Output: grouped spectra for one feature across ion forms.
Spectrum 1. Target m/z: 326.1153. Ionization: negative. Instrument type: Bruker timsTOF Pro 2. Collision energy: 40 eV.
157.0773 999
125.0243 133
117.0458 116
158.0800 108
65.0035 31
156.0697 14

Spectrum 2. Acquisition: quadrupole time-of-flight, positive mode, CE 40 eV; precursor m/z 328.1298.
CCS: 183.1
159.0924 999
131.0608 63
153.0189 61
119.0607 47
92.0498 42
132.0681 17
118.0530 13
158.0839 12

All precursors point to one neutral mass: 327.1226 from 326.1153 as [M-H]-, 327.1225 from 328.1298 as [M+H]+.
FORMULA	C17H17N3O4
FRAGMENTS	from the [M+H]+ precursor, 159.0924 C10H11N2+, 153.0189 C7H5O4+, 131.0608 C8H7N2+, 119.0607 C7H7N2+
SMILES	CCC(NC(=O)c1cc(C(=O)OC)co1)c1nc2ccccc2[nH]1
